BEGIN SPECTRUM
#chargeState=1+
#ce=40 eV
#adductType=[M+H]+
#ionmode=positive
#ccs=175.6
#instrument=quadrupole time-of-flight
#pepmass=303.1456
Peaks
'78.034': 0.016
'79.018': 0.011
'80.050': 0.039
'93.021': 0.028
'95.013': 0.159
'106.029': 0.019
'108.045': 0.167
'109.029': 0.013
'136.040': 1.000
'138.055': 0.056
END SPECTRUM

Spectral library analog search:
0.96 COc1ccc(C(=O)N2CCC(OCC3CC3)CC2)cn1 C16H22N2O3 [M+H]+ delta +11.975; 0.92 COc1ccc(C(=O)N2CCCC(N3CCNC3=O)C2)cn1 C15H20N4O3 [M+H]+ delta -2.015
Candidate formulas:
C15H18N4O3 (+1.4 ppm), C15H18F4N2 (-7.6 ppm), C8H23N4O6P (+9.3 ppm), C13H17F3N4O (+9.5 ppm); 33 CHNOPSFCl formulas within 10 ppm
Molecular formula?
C15H18N4O3
Inferred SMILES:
COc1ccc(C(=O)N2CCC(c3nc(C)no3)CC2)cn1
